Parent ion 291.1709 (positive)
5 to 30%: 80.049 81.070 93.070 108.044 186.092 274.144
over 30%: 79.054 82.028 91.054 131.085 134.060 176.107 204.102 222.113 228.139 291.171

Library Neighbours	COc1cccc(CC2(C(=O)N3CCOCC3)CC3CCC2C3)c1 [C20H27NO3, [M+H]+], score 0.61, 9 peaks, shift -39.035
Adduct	[M+H]+
Candidate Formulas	C9H22N8OS (-0.4 ppm), C13H23FN2O4 (-1.9 ppm), C16H22N2O3 (+2.0 ppm), C14H24F2N2S (+2.7 ppm), C14H27O4P (-3.7 ppm); 7 CHNOPSFCl formulas within 5 ppm
Formula	C16H22N2O3
Precursor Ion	C16H23N2O3+
Fragments	228.139 C15H18NO+, 204.102 C12H14NO2+, 176.107 C11H14NO+, 134.060 C8H8NO+, 93.070 C7H9+, 91.054 C7H7+, 82.028 C4H4NO+, 79.054 C6H7+
Class	Fatty amides
Name	Phthoxazolin
Smiles	CC(=CC=CC=CCc1cnco1)C(O)C(C)(C)C(N)=O
Instrument	Orbitrap ID-X
Collision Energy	stepped or merged NCE 20/30/60
